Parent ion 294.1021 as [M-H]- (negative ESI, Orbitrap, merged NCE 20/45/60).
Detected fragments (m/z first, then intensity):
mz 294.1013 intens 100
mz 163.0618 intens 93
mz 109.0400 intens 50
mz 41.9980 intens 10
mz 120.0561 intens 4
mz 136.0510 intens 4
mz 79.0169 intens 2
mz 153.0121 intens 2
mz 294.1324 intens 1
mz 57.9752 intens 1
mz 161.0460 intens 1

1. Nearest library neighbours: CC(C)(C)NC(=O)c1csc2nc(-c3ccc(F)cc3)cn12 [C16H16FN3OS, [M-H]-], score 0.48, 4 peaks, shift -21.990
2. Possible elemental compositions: C9H15F2N5O4 (+0.6 ppm), C7H17F4N5OS (+1.3 ppm), C12H17N5O2S (-3.1 ppm); 14 CHNOPSFCl formulas within 5 ppm
3. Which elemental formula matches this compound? C12H17N5O2S
4. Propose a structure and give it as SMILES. COC(C)(C)c1nsc(NCc2nc(C)cc(=O)[nH]2)n1
5. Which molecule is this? 2-({[3-(2-methoxypropan-2-yl)-1,2,4-thiadiazol-5-yl]amino}methyl)-6-methyl-3,4-dihydropyrimidin-4-one
